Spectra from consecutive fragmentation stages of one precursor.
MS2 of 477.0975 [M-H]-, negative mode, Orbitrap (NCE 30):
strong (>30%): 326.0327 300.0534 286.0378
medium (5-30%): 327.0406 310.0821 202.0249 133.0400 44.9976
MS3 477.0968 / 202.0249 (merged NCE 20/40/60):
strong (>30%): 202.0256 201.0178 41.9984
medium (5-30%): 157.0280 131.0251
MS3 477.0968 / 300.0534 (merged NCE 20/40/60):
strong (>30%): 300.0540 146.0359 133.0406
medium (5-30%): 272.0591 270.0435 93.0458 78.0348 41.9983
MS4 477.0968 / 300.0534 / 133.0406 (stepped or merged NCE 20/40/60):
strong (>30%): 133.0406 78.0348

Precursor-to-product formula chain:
C24H18ClN4O5-, minus C15H14ClNO2 gives C9H4N3O3-
C24H18ClN4O5-, minus C9H7NO3 gives C15H11ClN3O2-
Question: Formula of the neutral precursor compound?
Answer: C24H19ClN4O5
Question: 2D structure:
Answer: O=C(Cn1c(=O)n(Cc2ccc(Cl)cc2)c(=O)c2ncccc21)Nc1ccc2c(c1)OCCO2
